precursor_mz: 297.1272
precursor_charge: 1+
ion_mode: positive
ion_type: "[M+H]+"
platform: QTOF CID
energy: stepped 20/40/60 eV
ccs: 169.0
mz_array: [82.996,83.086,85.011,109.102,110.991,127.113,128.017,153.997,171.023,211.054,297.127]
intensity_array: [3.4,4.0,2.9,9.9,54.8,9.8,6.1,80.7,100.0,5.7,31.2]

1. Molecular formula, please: C14H20N2O3S
2. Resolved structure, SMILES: CCC(NC(=O)c1ccc(C(N)=O)s1)C1CCOCC1
